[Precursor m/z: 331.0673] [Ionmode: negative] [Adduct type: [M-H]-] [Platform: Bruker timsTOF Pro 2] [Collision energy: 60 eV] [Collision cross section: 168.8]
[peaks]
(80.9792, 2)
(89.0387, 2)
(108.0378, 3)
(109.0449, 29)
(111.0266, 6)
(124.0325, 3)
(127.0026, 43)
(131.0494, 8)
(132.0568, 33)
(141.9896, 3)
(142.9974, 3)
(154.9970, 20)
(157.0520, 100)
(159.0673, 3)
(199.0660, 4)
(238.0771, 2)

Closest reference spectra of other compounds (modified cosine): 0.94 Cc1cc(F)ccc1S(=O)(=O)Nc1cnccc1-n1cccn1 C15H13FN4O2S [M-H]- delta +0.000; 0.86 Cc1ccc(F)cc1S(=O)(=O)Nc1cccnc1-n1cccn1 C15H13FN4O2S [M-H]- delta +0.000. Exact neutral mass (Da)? 332.0743. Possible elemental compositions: C15H13FN4O2S (+0.8 ppm), C12H11F3N4O4 (+4.0 ppm), C14H17FO6S (+4.8 ppm), C20H13ClN2O (+8.8 ppm), C11H9FN10S (+8.8 ppm); 87 CHNOPSFCl formulas within 10 ppm. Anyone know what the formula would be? C15H13FN4O2S. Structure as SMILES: n1(-c2ncccc2NS(=O)(=O)c2ccc(F)cc2C)cccn1.
